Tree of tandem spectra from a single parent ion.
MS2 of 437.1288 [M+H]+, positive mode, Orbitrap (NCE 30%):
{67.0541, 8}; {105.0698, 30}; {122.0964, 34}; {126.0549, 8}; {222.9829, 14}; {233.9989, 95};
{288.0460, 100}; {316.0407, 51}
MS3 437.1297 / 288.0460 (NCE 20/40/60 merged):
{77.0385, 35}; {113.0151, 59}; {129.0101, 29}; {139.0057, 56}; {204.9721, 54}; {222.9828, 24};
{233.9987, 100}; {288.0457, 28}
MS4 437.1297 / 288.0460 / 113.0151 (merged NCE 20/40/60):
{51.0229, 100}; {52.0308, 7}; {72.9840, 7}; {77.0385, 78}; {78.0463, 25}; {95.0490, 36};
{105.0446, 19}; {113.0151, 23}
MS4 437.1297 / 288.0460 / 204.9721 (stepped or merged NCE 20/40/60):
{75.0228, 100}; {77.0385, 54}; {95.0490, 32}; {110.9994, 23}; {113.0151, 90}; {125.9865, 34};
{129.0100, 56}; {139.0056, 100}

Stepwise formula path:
C21H26ClN2O4S+, minus C9H11NO gives C12H15ClNO3S+, minus C6H9NO3S gives C6H6Cl+
C21H26ClN2O4S+, minus C9H11NO gives C12H15ClNO3S+, minus C5H9N gives C7H6ClO3S+
MolecularFormula: C21H25ClN2O4S
Structure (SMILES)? COc1ccc(Cl)cc1S(=O)(=O)N1CCC(C(=O)NCCc2ccccc2)CC1
